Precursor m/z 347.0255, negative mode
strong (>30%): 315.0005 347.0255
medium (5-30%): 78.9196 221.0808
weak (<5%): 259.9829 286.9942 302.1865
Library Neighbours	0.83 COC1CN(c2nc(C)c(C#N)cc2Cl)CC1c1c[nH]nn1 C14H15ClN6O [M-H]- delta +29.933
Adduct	[M-H]-
Formula	C13H13BrN6O
Fragments	315.0005 C12H8BrN6-, 259.9829 C11H7BrN3-, 78.9196 Br-
Rdbe	10
Smiles	C1(c2c[nH]nn2)CN(c2ncc(Br)cc2C#N)CC1OC
Instrument	Bruker timsTOF Pro 2
Collision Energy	20 eV
Ccs	183.9
